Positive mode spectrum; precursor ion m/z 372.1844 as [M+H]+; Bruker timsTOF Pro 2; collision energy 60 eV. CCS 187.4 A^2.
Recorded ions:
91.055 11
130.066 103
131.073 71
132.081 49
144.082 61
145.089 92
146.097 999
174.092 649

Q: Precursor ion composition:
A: C21H27ClN3O+
Q: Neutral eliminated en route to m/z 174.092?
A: C10H15ClN2
Q: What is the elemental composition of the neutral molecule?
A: C21H26ClN3O
Q: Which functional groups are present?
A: lactam, secondary amine, tertiary amine, benzene ring, aryl chloride
Q: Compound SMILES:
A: C1(=O)CCc2cc(CNCC(c3ccccc3Cl)N(C)C)ccc2N1C
